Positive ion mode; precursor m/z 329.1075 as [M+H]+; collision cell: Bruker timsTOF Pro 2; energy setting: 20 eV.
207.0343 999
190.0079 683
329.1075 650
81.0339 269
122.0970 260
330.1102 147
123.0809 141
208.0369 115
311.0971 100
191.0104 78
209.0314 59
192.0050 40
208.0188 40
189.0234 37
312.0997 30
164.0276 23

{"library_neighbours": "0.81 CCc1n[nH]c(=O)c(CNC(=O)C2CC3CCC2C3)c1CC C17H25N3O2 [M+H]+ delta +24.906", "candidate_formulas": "C10H15F3N4O5 (+2.3 ppm), C16H16N4O2S (+2.5 ppm), C11H14F2N8S (-8.5 ppm), C12H18F2O8 (+9.9 ppm); 75 CHNOPSFCl formulas within 10 ppm", "formula": "C16H16N4O2S", "precursor_ion": "C16H17N4O2S+", "smiles": "CC(CCc1ccco1)NC(=O)c1csc(-c2ncccn2)n1"}
